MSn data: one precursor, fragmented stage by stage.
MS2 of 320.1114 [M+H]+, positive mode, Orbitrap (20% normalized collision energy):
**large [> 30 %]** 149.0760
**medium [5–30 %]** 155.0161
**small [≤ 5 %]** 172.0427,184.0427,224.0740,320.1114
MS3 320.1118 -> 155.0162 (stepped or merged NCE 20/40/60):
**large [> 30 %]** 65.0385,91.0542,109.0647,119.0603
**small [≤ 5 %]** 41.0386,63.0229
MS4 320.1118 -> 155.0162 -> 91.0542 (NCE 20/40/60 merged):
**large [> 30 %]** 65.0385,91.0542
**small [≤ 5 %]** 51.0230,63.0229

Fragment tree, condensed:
C17H19FNO2S+ -(C10H12FN)-> C7H7O2S+ -(O2S)-> C7H7+
- Composition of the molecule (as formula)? C17H18FNO2S
- Assigned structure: C1CCN(S(=O)(=O)c2ccc(C)cc2)C1c1ccc(F)cc1
- Assigned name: Ro 67-7476
